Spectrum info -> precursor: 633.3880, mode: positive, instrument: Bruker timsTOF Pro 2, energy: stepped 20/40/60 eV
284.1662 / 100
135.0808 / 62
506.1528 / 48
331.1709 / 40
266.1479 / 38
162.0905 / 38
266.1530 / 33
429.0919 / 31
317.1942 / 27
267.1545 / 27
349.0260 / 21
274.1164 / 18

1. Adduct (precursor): [2M+H]+
2. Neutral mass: 316.1899
3. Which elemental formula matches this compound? C17H24N4O2
4. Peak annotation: 135.0808 C9H11O+
5. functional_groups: amide, pyridine, imidazole
6. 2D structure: CC(C)CC1CCCCCN1C(=O)c1ccc2[nH]c(=O)[nH]c2n1
